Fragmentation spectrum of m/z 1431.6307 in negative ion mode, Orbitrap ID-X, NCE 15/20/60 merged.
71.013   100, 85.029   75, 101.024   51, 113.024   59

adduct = [M+HCOO]-
formula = C63H102O33
fragments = 113.024 C5H5O3-, 101.024 C4H5O3-, 85.029 C4H5O2-, 71.013 C3H3O2-
diagnostic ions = 113.024 = hexuronic-acid or hexose ring fragment
smiles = CC1OC(OC2C(OC(=O)C34CCC(C)(C)CC3C3=CCC5C6(C)CC(O)C(OC7OC(CO)C(OC8OC(CO)C(O)C(O)C8O)C(O)C7O)C(C)(CO)C6C(O)CC5(C)C3(C)CC4O)OCC(O)C2O)C(O)C(O)C1OC1OCC(O)C(OC2OCC(O)(CO)C2O)C1O
